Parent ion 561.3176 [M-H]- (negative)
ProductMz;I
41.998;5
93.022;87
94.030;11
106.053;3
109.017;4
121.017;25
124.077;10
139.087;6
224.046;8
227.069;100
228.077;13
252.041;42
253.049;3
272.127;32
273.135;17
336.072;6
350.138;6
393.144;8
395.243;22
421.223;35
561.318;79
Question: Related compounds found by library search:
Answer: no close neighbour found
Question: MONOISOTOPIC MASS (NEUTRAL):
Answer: 562.3268
Question: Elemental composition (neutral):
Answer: C31H42N6O4
Question: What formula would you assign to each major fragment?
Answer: 421.223 C24H29N4O3-, 273.135 C14H17N4O2-, 252.041 C13H6N3O3-, 228.077 C12H10N3O2-, 224.046 C12H6N3O2-, 124.077 C7H10NO-, 94.030 C5H4NO-, 93.022 C5H3NO-
Question: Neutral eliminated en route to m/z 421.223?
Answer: C7H12N2O
Question: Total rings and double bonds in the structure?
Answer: 14
Question: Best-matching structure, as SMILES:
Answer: CCN1C(C)(C)CC(Oc2ccc(C(=O)Nc3ccc(NC(=O)Nc4cc(C(C)(C)C)on4)cc3)nc2)CC1(C)C
Question: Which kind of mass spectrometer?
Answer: Orbitrap ID-X, MSn scans merged into one pseudo-MS2
Question: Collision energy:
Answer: NCE 20/40/45/60 merged
